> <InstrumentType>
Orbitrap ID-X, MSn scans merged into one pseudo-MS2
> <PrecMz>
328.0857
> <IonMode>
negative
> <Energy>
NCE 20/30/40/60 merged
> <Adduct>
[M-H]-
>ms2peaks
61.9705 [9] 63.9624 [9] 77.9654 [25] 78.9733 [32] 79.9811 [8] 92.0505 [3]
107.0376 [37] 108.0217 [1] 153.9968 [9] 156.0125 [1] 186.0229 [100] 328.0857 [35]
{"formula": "C14H19NO6S", "precursor_ion": "C14H18NO6S-", "smiles": "COc1ccccc1S(=O)(=O)NCC1(C(=O)O)CCOCC1"}
